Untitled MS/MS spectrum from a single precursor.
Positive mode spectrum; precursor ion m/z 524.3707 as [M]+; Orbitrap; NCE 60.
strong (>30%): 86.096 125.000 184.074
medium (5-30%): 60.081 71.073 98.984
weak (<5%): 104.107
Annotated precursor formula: C26H55NO7P+
Major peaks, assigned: 184.074 C5H15NO4P+, 125.000 C2H6O4P+, 104.107 C5H14NO+, 98.984 H4O4P+, 86.096 C5H12N+, 71.073 C4H9N+, 60.081 C3H10N+
Any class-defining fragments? 184.074 = phosphocholine head group; 104.107 = choline; 60.081 = protonated trimethylamine
What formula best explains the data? C26H55NO7P+
Identified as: Platelet activating factor
Output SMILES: CCCCCCCCCCCCCCCCOCC(COP(=O)(O)OCC[N+](C)(C)C)OC(C)=O
